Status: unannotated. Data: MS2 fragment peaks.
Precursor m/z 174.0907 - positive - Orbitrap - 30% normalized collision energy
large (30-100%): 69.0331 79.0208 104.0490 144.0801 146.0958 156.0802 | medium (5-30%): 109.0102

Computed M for [M+H-H2O]+: 174.0907 + 17.0033 = 191.0940
The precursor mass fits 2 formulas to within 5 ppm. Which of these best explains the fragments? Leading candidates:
C11H13NO2 -3.4 ppm, 80%
Top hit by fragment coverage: C11H13NO2 [-3.4 ppm, RDBE 6]
Which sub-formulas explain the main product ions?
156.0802 C11H10N+, loss of water (H2O)
146.0958 C10H12N+, loss of carbon monoxide (CO)
144.0801 C10H10N+, loss of formaldehyde (CH2O)
104.0490 C7H6N+, loss of C4H6O
69.0331 C4H5O+, loss of C7H7N
Cleavage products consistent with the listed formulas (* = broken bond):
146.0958 *C1CCN(c2ccccc2)C1
144.0801 *C1CCN(c2ccccc2)C1
The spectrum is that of 1-Phenylpyrrolidine-3-carboxylic acid, C11H13NO2, SMILES O=C(O)C1CCN(c2ccccc2)C1.
